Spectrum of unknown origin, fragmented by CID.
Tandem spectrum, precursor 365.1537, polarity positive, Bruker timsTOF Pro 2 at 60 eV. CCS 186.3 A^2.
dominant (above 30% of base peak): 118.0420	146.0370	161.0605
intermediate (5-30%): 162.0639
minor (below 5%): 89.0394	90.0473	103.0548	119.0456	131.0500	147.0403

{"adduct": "[M+H]+", "formula": "C18H24N2O4S", "smiles": "COc1ccc2oc(CN3CCCN(S(=O)(=O)C4CC4)CC3)cc2c1"}
